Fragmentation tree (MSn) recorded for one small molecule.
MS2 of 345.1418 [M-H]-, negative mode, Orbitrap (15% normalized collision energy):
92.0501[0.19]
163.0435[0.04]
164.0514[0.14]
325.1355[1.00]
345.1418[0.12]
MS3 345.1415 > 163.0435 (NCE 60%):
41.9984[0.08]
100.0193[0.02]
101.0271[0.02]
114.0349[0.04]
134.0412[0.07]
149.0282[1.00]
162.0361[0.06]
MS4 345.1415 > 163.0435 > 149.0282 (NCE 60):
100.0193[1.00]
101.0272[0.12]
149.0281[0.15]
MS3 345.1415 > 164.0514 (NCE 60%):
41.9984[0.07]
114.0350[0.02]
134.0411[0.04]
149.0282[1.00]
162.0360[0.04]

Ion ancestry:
C19H19F2N2O2- -(C10H13FNO)-> C9H6FNO- -(CH2)-> C8H4FNO-
C19H19F2N2O2- -(C10H12FNO)-> C9H7FNO-
Give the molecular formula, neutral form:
C19H20F2N2O2
Resolved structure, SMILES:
CC(C(=O)NC(C)(C)C(=O)Nc1ccccc1)c1c(F)cccc1F
